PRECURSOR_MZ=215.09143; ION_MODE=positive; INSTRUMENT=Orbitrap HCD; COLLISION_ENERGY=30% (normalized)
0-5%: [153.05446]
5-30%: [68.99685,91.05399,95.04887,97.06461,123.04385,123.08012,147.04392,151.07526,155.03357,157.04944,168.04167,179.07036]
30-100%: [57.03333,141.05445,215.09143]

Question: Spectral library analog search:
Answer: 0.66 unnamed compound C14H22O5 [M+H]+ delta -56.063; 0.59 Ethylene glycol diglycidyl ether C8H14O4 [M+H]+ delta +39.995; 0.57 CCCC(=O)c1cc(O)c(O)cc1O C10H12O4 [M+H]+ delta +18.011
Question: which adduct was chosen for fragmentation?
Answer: [M+H]+
Question: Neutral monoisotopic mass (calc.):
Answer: 214.0841
Question: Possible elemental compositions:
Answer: C6H10F4N4 (0.0 ppm), C10H14O5 (+0.1 ppm), C11H18S2 (-3.9 ppm); 5 CHNOPSFCl formulas within 5 ppm
Question: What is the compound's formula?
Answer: C10H14O5
Question: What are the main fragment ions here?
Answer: 179.07036 C10H11O3+, 141.05445 C7H9O3+, 57.03333 C3H5O+
Question: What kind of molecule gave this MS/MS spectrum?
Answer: Pyranones and derivatives
Question: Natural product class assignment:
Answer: Polyketides > Cyclic polyketides > 2-pyrone derivatives
Question: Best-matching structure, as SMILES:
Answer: CCC(O)c1oc(=O)cc(OC)c1CO
Question: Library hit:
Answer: (-)-annularin C
Question: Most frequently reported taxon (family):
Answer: Annulatascaceae
